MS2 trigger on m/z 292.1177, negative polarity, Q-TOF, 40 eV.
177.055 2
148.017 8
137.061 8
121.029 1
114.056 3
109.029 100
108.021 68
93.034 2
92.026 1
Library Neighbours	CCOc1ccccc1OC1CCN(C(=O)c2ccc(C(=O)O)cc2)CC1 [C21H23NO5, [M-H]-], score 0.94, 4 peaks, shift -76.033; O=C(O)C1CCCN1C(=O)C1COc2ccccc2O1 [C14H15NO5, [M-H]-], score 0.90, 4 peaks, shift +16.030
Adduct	[M-H]-
Neutral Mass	293.1263
Candidate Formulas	C8H16FN7O4 (+0.7 ppm), C9H20N5O4P (-1.1 ppm), C13H21F2NO2S (-3.9 ppm), C15H19NO5 (-4.6 ppm); 25 CHNOPSFCl formulas within 10 ppm
Formula	C15H19NO5
Smiles	C1(N(CC(=O)O)C(=O)COc2ccccc2OCC)CC1
